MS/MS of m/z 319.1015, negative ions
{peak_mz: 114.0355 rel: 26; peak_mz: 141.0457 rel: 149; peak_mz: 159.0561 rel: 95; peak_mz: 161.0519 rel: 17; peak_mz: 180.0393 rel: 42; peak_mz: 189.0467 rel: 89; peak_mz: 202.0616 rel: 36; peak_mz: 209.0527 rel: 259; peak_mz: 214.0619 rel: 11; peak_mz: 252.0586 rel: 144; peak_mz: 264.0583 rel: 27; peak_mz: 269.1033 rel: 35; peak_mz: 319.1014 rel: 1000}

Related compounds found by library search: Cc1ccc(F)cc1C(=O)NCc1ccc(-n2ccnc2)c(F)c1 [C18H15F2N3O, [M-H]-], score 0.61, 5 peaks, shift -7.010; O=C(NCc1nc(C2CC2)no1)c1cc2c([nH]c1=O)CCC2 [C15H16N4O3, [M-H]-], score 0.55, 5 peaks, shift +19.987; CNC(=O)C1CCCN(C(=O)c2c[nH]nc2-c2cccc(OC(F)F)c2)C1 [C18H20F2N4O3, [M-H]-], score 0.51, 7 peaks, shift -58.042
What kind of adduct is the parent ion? [M-H]-
Monoisotopic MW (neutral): 320.1085
Formula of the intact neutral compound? C15H14F2N4O2
Give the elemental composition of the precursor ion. C15H13F2N4O2-
Structure, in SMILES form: CC(C#N)CNC(=O)c1c[nH]nc1-c1cccc(OC(F)F)c1
Instrument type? Bruker timsTOF Pro 2
CE: stepped 20/40/60 eV
CCS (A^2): 174.0
